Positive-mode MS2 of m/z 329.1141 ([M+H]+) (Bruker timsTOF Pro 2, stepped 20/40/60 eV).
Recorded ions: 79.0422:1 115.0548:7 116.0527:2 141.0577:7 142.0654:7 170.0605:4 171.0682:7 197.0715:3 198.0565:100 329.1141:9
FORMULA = C17H16N2O5
NAME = 4-[4-(pyridin-3-yloxy)benzoyl]morpholine-2-carboxylic acid
SMILES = O=C(O)C1CN(C(=O)c2ccc(Oc3cccnc3)cc2)CCO1
